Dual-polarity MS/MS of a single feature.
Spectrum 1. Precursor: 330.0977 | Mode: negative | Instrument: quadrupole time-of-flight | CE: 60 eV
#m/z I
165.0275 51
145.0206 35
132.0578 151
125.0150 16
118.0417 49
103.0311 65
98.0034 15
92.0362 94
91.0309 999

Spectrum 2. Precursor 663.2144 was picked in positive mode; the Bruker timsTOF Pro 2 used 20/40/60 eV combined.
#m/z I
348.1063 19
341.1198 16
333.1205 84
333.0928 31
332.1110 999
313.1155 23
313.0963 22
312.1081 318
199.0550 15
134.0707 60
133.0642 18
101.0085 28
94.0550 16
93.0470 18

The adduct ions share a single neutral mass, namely 331.1050 from 330.0977 as [M-H]-; 331.1036 from 663.2144 as [2M+H]+.
1. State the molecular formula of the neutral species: C16H12F3N5
2. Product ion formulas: from the [2M+H]+ precursor, 332.1110 C16H13F3N5+, 312.1081 C16H12F2N5+, 134.0707 C7H8N3+
3. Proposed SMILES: N#Cc1cc(C(F)(F)F)ccc1NCCc1nnc2ccccn12
4. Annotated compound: 2-[(2-{[1,2,4]triazolo[4,3-a]pyridin-3-yl}ethyl)amino]-5-(trifluoromethyl)benzonitrile
